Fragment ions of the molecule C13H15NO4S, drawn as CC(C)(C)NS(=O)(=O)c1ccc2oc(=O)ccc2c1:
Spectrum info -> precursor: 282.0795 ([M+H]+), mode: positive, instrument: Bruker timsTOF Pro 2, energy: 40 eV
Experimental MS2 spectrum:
m/z	norm. int. %
91.055	23
117.034	14
118.042	45
118.066	28
119.049	26
145.029	27
146.037	63
226.017	100
Collision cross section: 166.3
